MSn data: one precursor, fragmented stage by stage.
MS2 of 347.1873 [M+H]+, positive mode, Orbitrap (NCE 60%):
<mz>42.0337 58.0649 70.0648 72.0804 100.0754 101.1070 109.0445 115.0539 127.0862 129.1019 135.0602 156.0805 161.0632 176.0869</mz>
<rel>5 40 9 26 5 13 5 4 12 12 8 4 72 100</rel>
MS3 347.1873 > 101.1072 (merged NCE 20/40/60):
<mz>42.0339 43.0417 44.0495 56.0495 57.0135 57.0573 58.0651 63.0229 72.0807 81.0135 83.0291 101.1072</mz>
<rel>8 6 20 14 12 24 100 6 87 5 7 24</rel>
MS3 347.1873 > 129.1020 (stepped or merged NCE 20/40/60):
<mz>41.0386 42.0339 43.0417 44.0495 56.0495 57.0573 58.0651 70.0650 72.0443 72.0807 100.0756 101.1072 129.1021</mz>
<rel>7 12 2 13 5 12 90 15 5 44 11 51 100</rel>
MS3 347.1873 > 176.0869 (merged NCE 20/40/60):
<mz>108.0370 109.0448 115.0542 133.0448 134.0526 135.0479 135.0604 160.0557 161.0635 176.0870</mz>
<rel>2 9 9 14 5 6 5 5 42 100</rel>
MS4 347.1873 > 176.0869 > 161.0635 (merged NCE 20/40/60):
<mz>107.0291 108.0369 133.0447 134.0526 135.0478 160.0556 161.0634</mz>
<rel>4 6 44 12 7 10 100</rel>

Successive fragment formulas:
C18H24FN4O2+ -(C13H11FN2O2)-> C5H13N2+
C18H24FN4O2+ -(C12H11FN2O)-> C6H13N2O+
C18H24FN4O2+ -(C7H13N3O2)-> C11H11FN+ -(CH3)-> C10H8FN+
{"formula": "C18H23FN4O2", "smiles": "CC1CN(C(=O)NCCc2cn(C)c3cc(F)ccc23)CC(=O)N1C"}
